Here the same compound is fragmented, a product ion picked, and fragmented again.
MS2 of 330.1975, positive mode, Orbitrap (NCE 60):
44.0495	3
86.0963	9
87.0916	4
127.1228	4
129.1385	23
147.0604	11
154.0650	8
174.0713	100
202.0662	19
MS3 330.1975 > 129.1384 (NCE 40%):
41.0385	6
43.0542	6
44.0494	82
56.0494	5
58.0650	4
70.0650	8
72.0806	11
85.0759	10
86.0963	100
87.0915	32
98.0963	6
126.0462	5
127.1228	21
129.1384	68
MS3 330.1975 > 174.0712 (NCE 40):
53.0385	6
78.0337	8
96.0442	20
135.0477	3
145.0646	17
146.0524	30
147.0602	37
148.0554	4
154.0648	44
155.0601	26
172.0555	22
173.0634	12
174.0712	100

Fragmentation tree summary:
C19H25FN3O+ -(C12H8FNO)-> C7H17N2+
C19H25FN3O+ -(C8H16N2O)-> C11H9FN+
Ion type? [M+H]+
Composition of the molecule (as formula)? C19H24FN3O
Can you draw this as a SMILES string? CCCN1CCN(C(=O)Cc2cccn2-c2ccc(F)cc2)CC1
Assigned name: 2-[1-(4-FLUOROPHENYL)-1H-PYRROL-2-YL]-1-(4-PROPYLPIPERAZIN-1-YL)ETHAN-1-ONE
